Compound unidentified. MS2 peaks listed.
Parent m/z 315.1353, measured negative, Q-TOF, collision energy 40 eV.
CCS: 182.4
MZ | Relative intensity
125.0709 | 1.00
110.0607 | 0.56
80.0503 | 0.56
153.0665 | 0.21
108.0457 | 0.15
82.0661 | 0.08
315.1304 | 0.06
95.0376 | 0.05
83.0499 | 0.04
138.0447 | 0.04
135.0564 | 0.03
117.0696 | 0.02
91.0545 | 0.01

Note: [M-H]- assumed; M = 315.1353 + 1.0073 = 316.1426 Da.
There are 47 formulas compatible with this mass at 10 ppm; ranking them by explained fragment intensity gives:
C10H20N8O2S -1.3 ppm, 100%
C14H21FN2O5 -2.8 ppm, 100%
C12H21ClN6O2 +3.6 ppm, 100%
C11H21N6O3P +4.1 ppm, 100%
C17H20N2O4 +0.9 ppm, 99%
Coverage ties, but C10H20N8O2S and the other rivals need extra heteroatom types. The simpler C17H20N2O4 is right (+0.9 ppm; RDBE 9).
Diagnostic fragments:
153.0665 C7H9N2O2-, loss of C10H10O2
138.0447 C6H6N2O2-, loss of C11H13O2
125.0709 C6H9N2O-, loss of C11H10O3
110.0607 C6H8NO-, loss of C11H11NO3
108.0457 C6H6NO-, loss of C11H13NO3
95.0376 C5H5NO-, loss of C12H14NO3
82.0661 C5H8N-, loss of C12H11NO4
80.0503 C5H6N-, loss of C12H13NO4
Bond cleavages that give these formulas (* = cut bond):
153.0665 *NC(=O)c1ncoc1C(C)C
110.0607 *c1ncoc1C(C)C
108.0457 *c1ncoc1C(C)C
Best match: O=C(O)CC(NC(=O)c1ncoc1C(C)C)c1ccc(C)cc1 [C17H20N2O4]
